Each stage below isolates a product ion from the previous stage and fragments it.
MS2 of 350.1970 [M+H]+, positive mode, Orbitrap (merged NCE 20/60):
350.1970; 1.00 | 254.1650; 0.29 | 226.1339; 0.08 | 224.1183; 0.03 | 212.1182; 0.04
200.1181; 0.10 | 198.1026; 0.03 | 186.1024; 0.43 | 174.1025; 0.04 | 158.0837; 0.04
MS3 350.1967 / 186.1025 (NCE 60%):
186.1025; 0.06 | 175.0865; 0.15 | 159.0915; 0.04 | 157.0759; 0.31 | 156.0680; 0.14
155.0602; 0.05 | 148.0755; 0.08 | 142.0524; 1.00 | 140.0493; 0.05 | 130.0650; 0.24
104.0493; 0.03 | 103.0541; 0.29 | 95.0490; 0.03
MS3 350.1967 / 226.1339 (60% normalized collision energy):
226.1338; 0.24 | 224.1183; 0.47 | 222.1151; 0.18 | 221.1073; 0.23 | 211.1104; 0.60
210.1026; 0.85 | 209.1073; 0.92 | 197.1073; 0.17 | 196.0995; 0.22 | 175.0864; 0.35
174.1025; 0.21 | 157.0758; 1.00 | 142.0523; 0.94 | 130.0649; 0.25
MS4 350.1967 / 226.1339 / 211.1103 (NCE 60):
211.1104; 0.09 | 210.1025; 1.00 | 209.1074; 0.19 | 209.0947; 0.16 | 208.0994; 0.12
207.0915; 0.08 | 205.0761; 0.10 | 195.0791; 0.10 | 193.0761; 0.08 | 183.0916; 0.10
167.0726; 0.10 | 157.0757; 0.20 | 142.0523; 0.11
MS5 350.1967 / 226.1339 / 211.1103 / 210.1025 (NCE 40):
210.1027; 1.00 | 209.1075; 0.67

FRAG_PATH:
C20H24N5O+, minus C9H12N2O gives C11H12N3+
C20H24N5O+, minus C6H8N2O gives C14H16N3+, minus CH3 gives C13H13N3+, minus H gives C13H12N3+
1. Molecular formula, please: C20H23N5O
2. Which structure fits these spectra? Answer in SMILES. n1ccncc1OCC1CCN(c2ccc3c(C)cc(C)nc3n2)CC1
